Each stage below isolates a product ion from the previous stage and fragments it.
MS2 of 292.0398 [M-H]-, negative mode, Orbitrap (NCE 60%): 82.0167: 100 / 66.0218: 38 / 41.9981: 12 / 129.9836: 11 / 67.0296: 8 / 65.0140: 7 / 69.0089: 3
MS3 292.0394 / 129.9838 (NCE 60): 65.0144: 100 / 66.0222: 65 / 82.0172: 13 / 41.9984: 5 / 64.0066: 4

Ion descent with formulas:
C12H10N3O4S-, minus C9H8NO2 gives C3H2N2O2S-
- MolecularFormula: C12H11N3O4S
- Structure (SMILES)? O=C(O)c1ccc2c(c1)CCN2S(=O)(=O)c1cnc[nH]1
